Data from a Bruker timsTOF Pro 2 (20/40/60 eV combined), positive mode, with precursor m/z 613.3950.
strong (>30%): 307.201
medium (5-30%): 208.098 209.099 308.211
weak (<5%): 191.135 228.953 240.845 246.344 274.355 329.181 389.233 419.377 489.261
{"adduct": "[2M+H]+", "formula": "C17H26N2O3", "fragments": "307.201 C17H27N2O3+; 208.098 C11H14NO3+", "groups": "amide; phenol; alcohol; tertiary amine; benzene ring; piperidine", "smiles": "CC1CCN(CC(O)CNC(=O)Cc2cccc(O)c2)CC1"}
